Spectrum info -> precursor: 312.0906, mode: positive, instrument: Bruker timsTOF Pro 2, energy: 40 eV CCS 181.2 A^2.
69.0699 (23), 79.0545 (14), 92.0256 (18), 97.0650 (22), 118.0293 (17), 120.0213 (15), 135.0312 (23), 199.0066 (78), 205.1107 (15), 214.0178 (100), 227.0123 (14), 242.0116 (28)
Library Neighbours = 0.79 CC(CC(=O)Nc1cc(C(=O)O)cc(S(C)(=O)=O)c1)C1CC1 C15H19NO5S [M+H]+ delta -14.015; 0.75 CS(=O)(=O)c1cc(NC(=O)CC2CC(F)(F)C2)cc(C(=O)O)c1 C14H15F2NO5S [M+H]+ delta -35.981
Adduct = [M+H]+
Neutral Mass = 311.0827
Formula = C14H17NO5S
Precursor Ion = C14H18NO5S+
Smiles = CCC1(C(=O)Nc2cc(C(=O)O)cc(S(C)(=O)=O)c2)CC1
